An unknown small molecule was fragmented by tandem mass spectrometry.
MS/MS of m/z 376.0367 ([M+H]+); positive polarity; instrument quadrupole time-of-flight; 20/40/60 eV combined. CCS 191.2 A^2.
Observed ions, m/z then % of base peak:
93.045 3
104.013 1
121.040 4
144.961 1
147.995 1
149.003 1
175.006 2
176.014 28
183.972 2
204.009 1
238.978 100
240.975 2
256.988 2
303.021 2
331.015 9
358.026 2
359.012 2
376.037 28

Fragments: 331.015 C15H9Cl2N4O+, 238.978 C10H5Cl2N2O+, 121.040 C6H5N2O+
Formula: C16H11Cl2N5O2
Smiles: NC(=O)c1cccc(NC(=O)c2ccn(-c3ccc(Cl)c(Cl)c3)n2)n1
